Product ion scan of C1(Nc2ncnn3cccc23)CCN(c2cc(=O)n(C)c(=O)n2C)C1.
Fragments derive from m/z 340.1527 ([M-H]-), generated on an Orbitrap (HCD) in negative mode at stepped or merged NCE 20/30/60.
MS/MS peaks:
strong (>30%): 91.030 133.051 173.083 340.152
medium (5-30%): 41.014 132.056 146.072 154.062 185.083
weak (<5%): 179.057 191.093 298.130
